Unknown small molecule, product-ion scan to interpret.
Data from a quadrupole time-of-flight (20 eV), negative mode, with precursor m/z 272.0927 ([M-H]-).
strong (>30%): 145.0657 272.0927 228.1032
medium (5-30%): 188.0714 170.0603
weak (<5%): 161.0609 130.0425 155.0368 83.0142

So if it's [M-H]-, the molecule itself is 272.0927 + 1.0073 = 273.1000 Da.
Note: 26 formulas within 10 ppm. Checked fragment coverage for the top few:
C15H15NO4 -0.5 ppm, 99%
C7H17ClFN5O3 -1.5 ppm, 90%
C10H16ClN5O2 +2.7 ppm, 91%
C8H21ClN3O3P -3.4 ppm, 91%
Taking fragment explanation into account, C15H15NO4 ranks highest (-0.5 ppm; RDBE 9).
Assign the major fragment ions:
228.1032 C14H14NO2-, loss of carbon dioxide (CO2)
188.0714 C11H10NO2-, loss of C4H4O2
170.0603 C11H8NO-, loss of C4H6O3
145.0657 C10H9O-, loss of C5H5NO3
Substructure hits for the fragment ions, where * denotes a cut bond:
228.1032 *CC(C*)NC(=O)c1coc2ccc(CC)cc12
188.0714 *NC(=O)c1coc2ccc(CC)cc12
145.0657 *c1coc2ccc(CC)cc12
Record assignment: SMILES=CCc1ccc2occ(C(=O)NC3COC(=O)C3)c2c1; formula=C15H15NO4
